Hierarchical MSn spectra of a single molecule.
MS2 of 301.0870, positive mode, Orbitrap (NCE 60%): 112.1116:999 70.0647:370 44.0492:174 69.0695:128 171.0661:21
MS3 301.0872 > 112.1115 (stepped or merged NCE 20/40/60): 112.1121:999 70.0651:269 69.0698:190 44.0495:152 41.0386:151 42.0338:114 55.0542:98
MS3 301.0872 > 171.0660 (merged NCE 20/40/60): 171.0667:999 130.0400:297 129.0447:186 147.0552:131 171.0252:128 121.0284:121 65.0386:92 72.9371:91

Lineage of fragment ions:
C14H19Cl2N2O+ -(C7H5Cl2NO)-> C7H14N+
ADDUCT	[M+H]+
FORMULA	C14H18Cl2N2O
SMILES	C1CC(C)CCN1CC(=O)Nc1cc(Cl)ccc1Cl
